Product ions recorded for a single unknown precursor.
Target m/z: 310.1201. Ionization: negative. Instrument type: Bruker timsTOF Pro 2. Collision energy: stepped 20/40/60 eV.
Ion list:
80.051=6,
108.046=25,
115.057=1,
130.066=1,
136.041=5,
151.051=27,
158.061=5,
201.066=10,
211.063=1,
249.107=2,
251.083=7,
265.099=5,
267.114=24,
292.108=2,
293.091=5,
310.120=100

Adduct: [M-H]-
Fragments: 267.114 C16H15N2O2-; 251.083 C15H11N2O2-; 201.066 C11H9N2O2-; 151.051 C7H7N2O2-; 108.046 C6H6NO-
Neutral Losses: CHNO (isocyanic acid) to 267.114
Formula: C17H17N3O3
Smiles: Cc1cc(C(=O)N2Cc3ccccc3CC2C(N)=O)cc(=O)[nH]1
